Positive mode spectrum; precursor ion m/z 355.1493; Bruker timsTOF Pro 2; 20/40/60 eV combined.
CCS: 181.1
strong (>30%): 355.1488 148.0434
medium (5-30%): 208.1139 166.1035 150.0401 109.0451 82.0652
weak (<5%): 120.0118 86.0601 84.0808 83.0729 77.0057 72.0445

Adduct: [M+H]+
Formula: C17H23FN2O3S
Smiles: CN1CCS(=O)(=O)CC1CC(=O)N(Cc1ccccc1F)C1CC1
Name: N-cyclopropyl-N-[(2-fluorophenyl)methyl]-2-(4-methyl-1,1-dioxo-1lambda6-thiomorpholin-3-yl)acetamide
